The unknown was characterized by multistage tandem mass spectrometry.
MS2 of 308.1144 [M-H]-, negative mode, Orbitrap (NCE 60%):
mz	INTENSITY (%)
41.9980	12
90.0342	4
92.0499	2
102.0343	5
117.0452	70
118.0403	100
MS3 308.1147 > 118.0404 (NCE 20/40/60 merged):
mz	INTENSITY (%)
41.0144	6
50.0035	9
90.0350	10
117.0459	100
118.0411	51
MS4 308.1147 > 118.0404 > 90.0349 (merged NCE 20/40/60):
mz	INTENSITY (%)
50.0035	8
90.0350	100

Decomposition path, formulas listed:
C16H14N5O2- -(C10H10N2O2)-> C6H4N3- -(N2)-> C6H4N-
{"formula": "C16H15N5O2", "smiles": "C(=NNC(=O)Cn1nc2ccccc2n1)c1ccccc1OC"}
